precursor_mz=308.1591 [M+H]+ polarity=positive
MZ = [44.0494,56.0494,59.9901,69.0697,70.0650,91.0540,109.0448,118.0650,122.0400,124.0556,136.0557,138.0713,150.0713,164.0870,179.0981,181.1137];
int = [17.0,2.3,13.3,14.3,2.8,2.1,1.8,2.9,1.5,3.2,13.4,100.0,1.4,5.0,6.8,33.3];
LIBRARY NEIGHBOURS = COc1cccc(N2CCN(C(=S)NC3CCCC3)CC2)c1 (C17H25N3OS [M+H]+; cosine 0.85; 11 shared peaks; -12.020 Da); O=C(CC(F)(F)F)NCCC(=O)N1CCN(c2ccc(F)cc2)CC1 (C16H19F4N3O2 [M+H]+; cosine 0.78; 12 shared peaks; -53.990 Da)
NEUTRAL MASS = 307.1518
FORMULA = C16H22FN3S
FRAGMENTS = 181.1137 C10H14FN2+, 138.0713 C8H9FN+, 136.0557 C8H7FN+, 69.0697 C5H9+, 44.0494 C2H6N+
RDBE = 7
GROUPS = aniline nitrogen; benzene ring; piperazine; aryl fluoride
SMILES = Fc1ccc(N2CCN(C(=S)NC3CCCC3)CC2)cc1
INSTRUMENT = Orbitrap ID-X
COLLISION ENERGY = NCE 60%
